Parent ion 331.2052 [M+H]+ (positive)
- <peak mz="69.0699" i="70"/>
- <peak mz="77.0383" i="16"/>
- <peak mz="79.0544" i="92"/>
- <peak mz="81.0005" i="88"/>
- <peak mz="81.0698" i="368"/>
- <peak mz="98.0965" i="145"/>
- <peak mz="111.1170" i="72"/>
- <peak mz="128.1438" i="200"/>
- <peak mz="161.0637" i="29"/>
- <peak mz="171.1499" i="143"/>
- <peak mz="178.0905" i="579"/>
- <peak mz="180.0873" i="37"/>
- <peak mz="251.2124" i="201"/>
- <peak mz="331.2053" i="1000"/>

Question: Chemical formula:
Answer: C16H30N2O3S
Question: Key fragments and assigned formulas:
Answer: 251.2124 C15H27N2O+; 178.0905 C7H16NO2S+; 171.1499 C9H19N2O+; 128.1438 C8H18N+; 98.0965 C6H12N+; 81.0698 C6H9+; 81.0005 CH5O2S+; 79.0544 C6H7+
Question: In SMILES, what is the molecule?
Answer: CC1CCCCC1CNC(=O)NC1CCCC(S(C)(=O)=O)C1
Question: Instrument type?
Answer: Bruker timsTOF Pro 2
Question: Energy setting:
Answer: stepped 20/40/60 eV
Question: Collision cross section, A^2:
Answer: 181.4
